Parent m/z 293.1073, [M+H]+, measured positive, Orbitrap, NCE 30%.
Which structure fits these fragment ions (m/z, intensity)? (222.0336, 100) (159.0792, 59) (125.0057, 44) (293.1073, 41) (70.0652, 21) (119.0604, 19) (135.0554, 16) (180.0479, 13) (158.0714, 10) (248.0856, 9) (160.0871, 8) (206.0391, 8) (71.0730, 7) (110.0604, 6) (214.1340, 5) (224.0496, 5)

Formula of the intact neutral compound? C13H16N4O2S. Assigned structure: Cc1ccnc(-n2cc(S(=O)(=O)NC3(C)CC3)cn2)c1.
